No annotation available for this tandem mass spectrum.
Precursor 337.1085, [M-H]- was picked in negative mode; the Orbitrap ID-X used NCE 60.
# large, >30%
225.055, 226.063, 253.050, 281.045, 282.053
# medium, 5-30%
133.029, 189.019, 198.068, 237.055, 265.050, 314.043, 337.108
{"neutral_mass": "338.1154", "precursor_ion": "C20H17O5-", "fragments": "282.053 C16H10O5-, 281.045 C16H9O5-, 253.050 C15H9O4-, 226.063 C14H10O3-, 225.055 C14H9O3-", "neutral_losses": "C4H8 (butene) to 281.045", "formula": "C20H18O5", "rdbe": "12", "class": "Phenylpropanoids and polyketides > Isoflavonoids", "np_class": "Shikimates and Phenylpropanoids / Isoflavonoids", "groups": "phenol, benzene ring, prenyl", "smiles": "CC(C)=CCc1c(O)cc(O)c2c(=O)c(-c3ccc(O)cc3)coc12", "name": "Lupiwighteone", "reported_from": "Glycyrrhiza uralensis, Vigna angularis, Glycyrrhiza inflata and others"}
